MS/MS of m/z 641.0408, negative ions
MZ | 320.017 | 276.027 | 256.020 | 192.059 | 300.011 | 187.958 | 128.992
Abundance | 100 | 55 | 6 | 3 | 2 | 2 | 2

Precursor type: [2M-H]-. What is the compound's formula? C12H13ClFNO4S. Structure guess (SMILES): CC1CN(S(=O)(=O)c2c(F)cccc2Cl)CC1C(=O)O. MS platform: Bruker timsTOF Pro 2. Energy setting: 20/40/60 eV combined. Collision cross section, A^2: 220.7.
